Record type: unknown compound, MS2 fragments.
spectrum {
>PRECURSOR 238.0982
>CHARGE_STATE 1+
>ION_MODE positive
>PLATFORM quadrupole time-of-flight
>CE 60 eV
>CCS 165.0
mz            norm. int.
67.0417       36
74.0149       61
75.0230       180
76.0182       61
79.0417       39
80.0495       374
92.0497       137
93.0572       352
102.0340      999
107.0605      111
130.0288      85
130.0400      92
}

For [M+H]+ the neutral molecule weighs 238.0982 - 1.0073 = 237.0909.
Formula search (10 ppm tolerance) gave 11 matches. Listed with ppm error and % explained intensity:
C11H12FN3O2 -1.8 ppm, 100%
C14H11N3O +3.0 ppm, 100%
C12H16NO2P -4.0 ppm, 100%
C13H16ClNO -4.7 ppm, 97%
C7H8FN9 +9.5 ppm, 100%
Equal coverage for C14H11N3O and C7H8FN9 in the MS/MS; the formula we report is C14H11N3O (+3.0 ppm, RDBE 11).
How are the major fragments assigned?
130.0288 C8H4NO+, loss of C6H8N2
107.0605 C6H7N2+, loss of C8H5NO
102.0340 C7H4N+, loss of C7H8N2O
93.0572 C6H7N+, loss of C8H5N2O
92.0497 C6H6N+, loss of C8H6N2O
80.0495 C5H6N+, loss of C9H6N2O
76.0182 C5H2N+, loss of C9H10N2O
75.0230 C6H3+, loss of C8H9N3O
74.0149 C6H2+, loss of C8H10N3O
Possible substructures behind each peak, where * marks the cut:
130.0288 *C(=O)c1cccc(C#N)c1
107.0605 *NCc1ccncc1
102.0340 *c1cccc(C#N)c1
93.0572 *Cc1ccncc1
This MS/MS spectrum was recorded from N#Cc1cccc(C(=O)NCc2ccncc2)c1, which has the formula C14H11N3O.
